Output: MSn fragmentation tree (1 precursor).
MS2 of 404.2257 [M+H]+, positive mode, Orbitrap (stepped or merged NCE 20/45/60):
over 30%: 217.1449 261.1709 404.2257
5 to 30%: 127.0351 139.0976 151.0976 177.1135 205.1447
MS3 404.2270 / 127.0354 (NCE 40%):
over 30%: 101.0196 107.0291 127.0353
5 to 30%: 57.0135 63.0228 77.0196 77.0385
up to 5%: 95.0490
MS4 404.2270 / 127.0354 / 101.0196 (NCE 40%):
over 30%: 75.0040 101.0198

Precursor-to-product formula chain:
C21H28F2N5O+, minus C14H23N5O gives C7H5F2+, minus C2H2 gives C5H3F2+
formula	C21H27F2N5O
smiles	CCNc1cc(N2CCCC(CCC(=O)NCc3cc(F)cc(F)c3)C2)ncn1
